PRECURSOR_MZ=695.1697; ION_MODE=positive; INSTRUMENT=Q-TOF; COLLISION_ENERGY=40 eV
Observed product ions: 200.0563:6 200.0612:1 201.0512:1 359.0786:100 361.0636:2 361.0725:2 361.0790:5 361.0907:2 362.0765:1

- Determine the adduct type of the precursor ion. [2M+Na]+
- Molecular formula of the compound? C14H16N4O4S
